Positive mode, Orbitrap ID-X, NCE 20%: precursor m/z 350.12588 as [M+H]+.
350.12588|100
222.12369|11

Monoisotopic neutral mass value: 349.1193. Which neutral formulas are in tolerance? C12H21Cl2N7O (+0.4 ppm), C17H20ClN3O3 (-2.0 ppm), C11H25Cl2N3O5 (+4.2 ppm); 40 CHNOPSFCl formulas within 5 ppm. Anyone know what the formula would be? C17H20ClN3O3. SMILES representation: Cc1nnc(C23COCC2CN(CCOc2ccc(Cl)cc2)C3)o1.
